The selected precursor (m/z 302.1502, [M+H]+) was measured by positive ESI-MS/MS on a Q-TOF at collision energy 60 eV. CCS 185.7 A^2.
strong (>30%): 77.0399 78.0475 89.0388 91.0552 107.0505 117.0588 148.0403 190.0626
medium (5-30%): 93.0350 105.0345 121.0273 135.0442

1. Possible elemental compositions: C16H19N3O3 (+0.9 ppm), C9H19N9OS (-1.3 ppm), C13H20FN3O4 (-2.9 ppm), C15H24ClNO3 (-5.1 ppm), C9H24FN5OS2 (+7.6 ppm); 31 CHNOPSFCl formulas within 10 ppm
2. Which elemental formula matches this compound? C16H19N3O3
3. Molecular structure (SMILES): COC1CCC(OC(=O)c2ccc(-n3ccnn3)cc2)CC1
